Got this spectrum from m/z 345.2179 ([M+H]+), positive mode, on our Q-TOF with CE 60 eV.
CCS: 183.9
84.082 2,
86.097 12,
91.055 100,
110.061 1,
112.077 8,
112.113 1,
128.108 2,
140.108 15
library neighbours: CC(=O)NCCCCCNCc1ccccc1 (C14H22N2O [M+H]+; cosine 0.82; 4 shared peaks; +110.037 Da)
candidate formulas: C13H28N8OS (-0.2 ppm), C17H29FN2O4 (-1.5 ppm), C20H28N2O3 (+1.8 ppm), C14H30F2N2O5 (-4.8 ppm), C18H27F3N2O (+8.9 ppm); 27 CHNOPSFCl formulas within 10 ppm
formula: C20H28N2O3
precursor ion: C20H29N2O3+
smiles: C(=O)(CCNC(=O)C1CC(OCc2ccccc2)C1)N1CCCCC1
